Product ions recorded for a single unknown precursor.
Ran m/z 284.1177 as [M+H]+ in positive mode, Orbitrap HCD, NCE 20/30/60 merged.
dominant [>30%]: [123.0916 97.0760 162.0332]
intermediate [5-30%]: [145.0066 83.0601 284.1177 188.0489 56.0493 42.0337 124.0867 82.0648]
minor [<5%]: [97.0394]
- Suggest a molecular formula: C11H17N5O2S
- Report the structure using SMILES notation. n1cc(S(=O)(=O)NC(C)c2cnn(C)c2C)cn1C
